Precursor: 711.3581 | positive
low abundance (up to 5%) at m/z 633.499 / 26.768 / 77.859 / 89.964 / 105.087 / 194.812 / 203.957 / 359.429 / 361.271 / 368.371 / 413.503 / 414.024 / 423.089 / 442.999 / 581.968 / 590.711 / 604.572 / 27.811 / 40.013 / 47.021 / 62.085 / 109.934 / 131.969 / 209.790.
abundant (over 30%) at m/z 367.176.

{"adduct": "[2M+Na]+", "formula": "C18H24N4O3", "precursor_ion": "C36H48N8NaO6+", "smiles": "CCOc1nc2cc(C(=O)NC3C(=O)NCC3(CC)CC)ccc2[nH]1", "instrument": "Bruker timsTOF Pro 2", "collision_energy": "20 eV", "ccs": "273.2"}
